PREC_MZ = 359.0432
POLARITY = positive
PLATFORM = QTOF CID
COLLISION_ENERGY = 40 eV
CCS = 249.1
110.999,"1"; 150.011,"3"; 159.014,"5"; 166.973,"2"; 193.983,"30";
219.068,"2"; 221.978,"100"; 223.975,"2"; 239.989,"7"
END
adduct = [M+H]+
formula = C15H13ClF2N2O2S
smiles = O=C(c1csc(-c2cccc(Cl)c2)n1)N1CCOC(C(F)F)C1
